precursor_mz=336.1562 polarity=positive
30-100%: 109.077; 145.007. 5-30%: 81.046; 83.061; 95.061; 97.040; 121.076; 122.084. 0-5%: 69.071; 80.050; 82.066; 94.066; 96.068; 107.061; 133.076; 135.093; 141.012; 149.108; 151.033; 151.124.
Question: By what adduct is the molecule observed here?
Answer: [M+H]+
Question: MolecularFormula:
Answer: C14H23F2N3O2S
Question: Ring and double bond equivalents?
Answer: 4
Question: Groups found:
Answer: sulfonamide; pyrazole
Question: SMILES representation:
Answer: C1CCC(c2nn(C)cc2S(=O)(=O)N(CC(F)F)C(C)C)C1
Question: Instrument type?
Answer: Bruker timsTOF Pro 2
Question: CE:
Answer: 60 eV
